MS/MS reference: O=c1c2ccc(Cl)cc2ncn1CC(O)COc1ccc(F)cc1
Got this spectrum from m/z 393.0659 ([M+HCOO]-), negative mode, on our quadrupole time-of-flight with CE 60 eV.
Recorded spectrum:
ABUNDANT (>30%): 111.0247 [C6H4FO-]
LESS ABUNDANT (5-30%): 95.0310 [C6H4F-], 143.0242 [C8H3N2O-]
LOW ABUNDANCE (<5%): 178.9988, 179.0027
